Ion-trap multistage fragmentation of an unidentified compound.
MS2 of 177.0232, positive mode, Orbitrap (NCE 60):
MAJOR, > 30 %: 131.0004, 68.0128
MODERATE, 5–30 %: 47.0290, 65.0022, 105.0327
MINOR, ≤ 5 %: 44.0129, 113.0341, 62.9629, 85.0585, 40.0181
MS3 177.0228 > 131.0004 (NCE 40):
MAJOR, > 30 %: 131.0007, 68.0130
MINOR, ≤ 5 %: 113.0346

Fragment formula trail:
C6H7ClFN2O+ -(C2H3F)-> C4H4ClN2O+
1. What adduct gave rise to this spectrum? [M+H]+
2. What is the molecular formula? C6H6ClFN2O
3. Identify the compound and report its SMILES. FCCOc1cnnc(Cl)c1
